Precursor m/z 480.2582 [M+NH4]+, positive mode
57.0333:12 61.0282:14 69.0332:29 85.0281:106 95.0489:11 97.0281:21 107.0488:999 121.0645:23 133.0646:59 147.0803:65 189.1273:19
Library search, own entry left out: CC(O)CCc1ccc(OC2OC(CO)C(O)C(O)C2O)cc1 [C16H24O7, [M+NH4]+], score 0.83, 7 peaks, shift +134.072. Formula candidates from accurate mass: C21H33ClF6N2 (+1.6 ppm), C25H34O8 (-2.1 ppm), C27H36F2S2 (+3.7 ppm); 87 CHNOPSFCl formulas within 5 ppm. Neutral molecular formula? C25H34O8. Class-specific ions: 107.0488 = hydroxybenzyl. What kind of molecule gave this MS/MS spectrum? Diarylheptanoids / Linear diarylheptanoids. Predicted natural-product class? Shikimates and Phenylpropanoids / Diarylheptanoids / Linear diarylheptanoids. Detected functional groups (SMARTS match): phenol, alcohol, glycoside, benzene ring. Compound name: (2r,3r,4s,5s,6r)-2-[1,7-bis(4-hydroxyphenyl)heptan-3-yloxy]-6-(hydroxymethyl)oxane-3,4,5-triol. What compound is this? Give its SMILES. OCC1OC(OC(CCCCc2ccc(O)cc2)CCc2ccc(O)cc2)C(O)C(O)C1O. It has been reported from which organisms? Parthenocissus tricuspidata, Acer maximowiczianum, Betula platyphylla, Betula pendula and others. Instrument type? Orbitrap ID-X. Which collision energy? NCE 60%.
